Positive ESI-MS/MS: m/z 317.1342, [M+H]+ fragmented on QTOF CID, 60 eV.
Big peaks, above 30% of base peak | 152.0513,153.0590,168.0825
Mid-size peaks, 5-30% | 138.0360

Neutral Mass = 316.1257
Precursor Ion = C14H22FN2O3S+
Fragments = 168.0825 C9H11FNO+; 152.0513 C8H7FNO+; 138.0360 C7H5FNO+
Formula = C14H21FN2O3S
Rdbe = 5
Groups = methoxy; aniline nitrogen; sulfonamide; benzene ring; piperazine; aryl fluoride
Smiles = COc1cc(F)ccc1N1CCN(S(=O)(=O)CCC)CC1
